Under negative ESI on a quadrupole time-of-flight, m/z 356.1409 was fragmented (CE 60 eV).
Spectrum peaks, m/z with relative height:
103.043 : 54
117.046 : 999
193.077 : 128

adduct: [M-H]-
formula: C22H19N3O2
fragments: 193.077 C13H9N2-; 117.046 C7H5N2-; 103.043 C7H5N-
smiles: COCc1ccc(NC(=O)c2ccc(-n3cnc4ccccc43)cc2)cc1
